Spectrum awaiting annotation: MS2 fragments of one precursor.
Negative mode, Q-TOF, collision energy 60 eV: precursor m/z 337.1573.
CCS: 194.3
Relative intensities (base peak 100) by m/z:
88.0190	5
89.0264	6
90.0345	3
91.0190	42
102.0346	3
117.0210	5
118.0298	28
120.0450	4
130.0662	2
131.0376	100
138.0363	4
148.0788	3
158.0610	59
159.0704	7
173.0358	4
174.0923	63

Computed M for [M-H]-: 337.1573 + 1.0073 = 338.1646
Elemental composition C17H23FN2O4 (+1.2 ppm, RDBE 7), picked from 43 formulas within 10 ppm.
Key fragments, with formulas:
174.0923 C11H12NO-, loss of C6H10FNO3
158.0610 C10H8NO-, loss of C7H14FNO3
131.0376 C8H5NO-, loss of C9H17FNO3
118.0298 C7H4NO-, loss of C10H18FNO3
88.0190 C6H2N-, loss of C11H20FNO4
We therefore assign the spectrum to CC(C)CC(=O)Nc1ccc(C(=O)NC(C(=O)O)C(C)C)cc1F, a compound of formula C17H23FN2O4.
Exact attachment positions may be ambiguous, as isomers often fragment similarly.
